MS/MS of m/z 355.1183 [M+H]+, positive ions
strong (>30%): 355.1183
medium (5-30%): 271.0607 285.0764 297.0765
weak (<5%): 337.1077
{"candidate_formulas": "C13H24ClN2O5P (-0.3 ppm), C16H15ClN8 (+0.6 ppm), C17H19FO7 (-1.3 ppm), C20H18O6 (+1.9 ppm), C14H19FN6S2 (+3.8 ppm); 47 CHNOPSFCl formulas within 5 ppm", "formula": "C20H18O6", "class": "Organoheterocyclic compounds > Benzopyrans > 1-benzopyrans", "groups": "phenol, methoxy, benzene ring", "smiles": "COc1cccc2oc3cc4c(c(O)c3c(=O)c12)C1CCCC(C)(O4)O1", "name": "Chaetoxanthone B", "instrument": "Orbitrap ID-X", "collision_energy": "NCE 20"}
